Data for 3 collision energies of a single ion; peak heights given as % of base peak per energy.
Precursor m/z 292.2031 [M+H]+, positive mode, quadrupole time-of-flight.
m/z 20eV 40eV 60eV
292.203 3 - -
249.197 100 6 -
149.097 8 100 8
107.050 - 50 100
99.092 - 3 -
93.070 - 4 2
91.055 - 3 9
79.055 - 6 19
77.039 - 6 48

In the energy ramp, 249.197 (C15H25N2O+) starts as the base peak and 107.050 (C7H7O+) ends as it.
- Write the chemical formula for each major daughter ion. 249.197 C15H25N2O+; 149.097 C10H13O+; 107.050 C7H7O+; 79.055 C6H7+; 77.039 C6H5+
- Molecular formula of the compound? C16H25N3O2
- Molecular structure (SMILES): c1(CN2CCCN(C(N)=O)CC2)cccc(OCCC)c1
